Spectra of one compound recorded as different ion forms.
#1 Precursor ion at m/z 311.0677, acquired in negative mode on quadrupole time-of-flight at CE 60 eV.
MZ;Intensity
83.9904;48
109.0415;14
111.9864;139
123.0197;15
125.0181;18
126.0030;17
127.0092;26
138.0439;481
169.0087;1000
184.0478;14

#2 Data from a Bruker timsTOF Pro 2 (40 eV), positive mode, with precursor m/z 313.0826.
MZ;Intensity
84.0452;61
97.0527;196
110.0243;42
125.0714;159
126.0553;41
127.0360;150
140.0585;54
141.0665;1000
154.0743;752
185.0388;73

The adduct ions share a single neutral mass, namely 312.0750 from 311.0677 as [M-H]-; 312.0753 from 313.0826 as [M+H]+.
1. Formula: C14H14F2N2O2S
2. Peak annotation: from the [M-H]- precursor, 138.0439 C6H6N2O2-
3. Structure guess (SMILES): Cn1c(CSCc2ccc(F)c(F)c2)cc(=O)n(C)c1=O
